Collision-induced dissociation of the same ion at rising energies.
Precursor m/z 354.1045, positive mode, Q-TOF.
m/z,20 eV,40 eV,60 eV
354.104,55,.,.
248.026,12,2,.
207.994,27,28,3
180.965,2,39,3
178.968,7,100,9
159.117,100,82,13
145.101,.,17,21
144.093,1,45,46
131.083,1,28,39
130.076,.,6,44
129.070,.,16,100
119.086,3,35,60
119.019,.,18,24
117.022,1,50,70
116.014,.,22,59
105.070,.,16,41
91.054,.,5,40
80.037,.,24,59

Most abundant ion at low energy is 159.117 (C12H15+); at high energy it is 129.070 (C10H9+).
Which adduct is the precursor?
[M+H]+
Main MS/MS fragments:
207.994 C5H7ClN3O2S+, 178.968 C4H4ClN2O2S+, 159.117 C12H15+, 144.093 C11H12+, 129.070 C10H9+, 119.086 C9H11+, 117.022 C4H6ClN2+, 105.070 C8H9+
Neutral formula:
C16H20ClN3O2S
Common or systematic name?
4-chloro-5-{[3-(3,5-dimethylphenyl)pyrrolidin-1-yl]sulfonyl}-1-methyl-1H-pyrazole
Top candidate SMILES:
c1c(C)cc(C)cc1C1CCN(S(=O)(=O)c2c(Cl)cnn2C)C1
